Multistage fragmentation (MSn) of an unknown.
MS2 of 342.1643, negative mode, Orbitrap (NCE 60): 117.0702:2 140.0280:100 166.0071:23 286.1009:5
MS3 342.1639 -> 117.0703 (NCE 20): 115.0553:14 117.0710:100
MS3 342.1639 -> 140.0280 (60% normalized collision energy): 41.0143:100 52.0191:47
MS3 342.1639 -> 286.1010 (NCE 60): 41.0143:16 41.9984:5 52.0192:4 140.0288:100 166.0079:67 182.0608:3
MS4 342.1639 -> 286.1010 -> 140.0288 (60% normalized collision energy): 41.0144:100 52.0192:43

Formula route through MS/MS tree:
C19H24N3OS- -(C10H15N3OS)-> C9H9-
C19H24N3OS- -(C14H18O)-> C5H6N3S-
C19H24N3OS- -(C4H8)-> C15H16N3OS- -(C10H10O)-> C5H6N3S-
Q: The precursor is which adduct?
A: [M-H]-
Q: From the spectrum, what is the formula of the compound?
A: C19H25N3OS
Q: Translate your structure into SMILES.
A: CCC(C(=O)Nc1c2c(nn1C(C)(C)C)CSC2)c1ccccc1
